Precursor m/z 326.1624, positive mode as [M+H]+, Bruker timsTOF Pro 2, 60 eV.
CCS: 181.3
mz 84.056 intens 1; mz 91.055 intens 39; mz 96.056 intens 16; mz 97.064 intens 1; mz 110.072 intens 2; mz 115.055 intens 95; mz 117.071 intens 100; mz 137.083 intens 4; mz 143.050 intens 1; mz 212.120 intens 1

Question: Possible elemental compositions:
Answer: C15H24N3O3P (-1.2 ppm), C11H21F2N5O4 (-3.2 ppm), C17H19N5O2 (+3.8 ppm), C13H24FNO7 (+4.4 ppm), C9H23N7O4S (+5.8 ppm); 28 CHNOPSFCl formulas within 10 ppm
Question: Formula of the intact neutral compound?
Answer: C17H19N5O2
Question: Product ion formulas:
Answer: 117.071 C9H9+; 115.055 C9H7+; 91.055 C7H7+
Question: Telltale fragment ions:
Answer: 91.055 = benzyl/tropylium
Question: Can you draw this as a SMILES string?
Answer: Cc1nnc2n1CC(C(N)=O)N(C(=O)C1Cc3ccccc3C1)C2
